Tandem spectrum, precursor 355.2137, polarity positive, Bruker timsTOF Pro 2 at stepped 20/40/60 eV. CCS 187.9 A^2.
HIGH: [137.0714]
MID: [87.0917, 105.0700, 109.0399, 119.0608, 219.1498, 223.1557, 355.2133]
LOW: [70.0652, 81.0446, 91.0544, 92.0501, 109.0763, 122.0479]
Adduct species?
[M+H]+
Anyone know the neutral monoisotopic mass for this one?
354.2056
Formula:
C20H26N4O2
Which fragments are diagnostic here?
91.0544 = benzyl/tropylium; 70.0652 = pyrrolinium (proline/pyrrolidine immonium)
Sum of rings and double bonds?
10
Structure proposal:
CC(C)c1[nH]ncc1C(=O)NC1CCN(C(=O)CCc2ccccc2)C1
Which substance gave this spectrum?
N-[1-(3-phenylpropanoyl)pyrrolidin-3-yl]-5-(propan-2-yl)-1H-pyrazole-4-carboxamide
